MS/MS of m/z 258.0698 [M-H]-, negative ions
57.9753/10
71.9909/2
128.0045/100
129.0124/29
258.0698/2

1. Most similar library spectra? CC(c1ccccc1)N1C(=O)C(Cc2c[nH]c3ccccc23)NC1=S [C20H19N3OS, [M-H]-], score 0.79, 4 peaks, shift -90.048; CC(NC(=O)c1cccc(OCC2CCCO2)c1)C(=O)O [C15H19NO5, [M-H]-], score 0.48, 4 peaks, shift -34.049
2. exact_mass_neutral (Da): 259.0779
3. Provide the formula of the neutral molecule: C13H13N3OS
4. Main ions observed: 129.0124 C4H5N2OS-; 128.0045 C4H4N2OS-; 57.9753 CNS-
5. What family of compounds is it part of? Carboxylic acids and derivatives / Amino acids, peptides, and analogues
6. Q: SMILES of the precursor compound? CN1C(=O)C(Cc2c[nH]c3ccccc23)NC1=S
7. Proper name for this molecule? Necrostatin-1
8. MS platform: Orbitrap ID-X
9. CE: NCE 30
